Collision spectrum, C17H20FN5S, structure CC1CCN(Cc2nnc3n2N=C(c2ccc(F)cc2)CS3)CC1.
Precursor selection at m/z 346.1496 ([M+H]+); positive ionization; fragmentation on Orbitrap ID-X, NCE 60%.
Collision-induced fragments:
+++ [over 30%]	112.1117
++ [5 to 30%]	44.0493 / 70.0648
+ [up to 5%]	69.0696
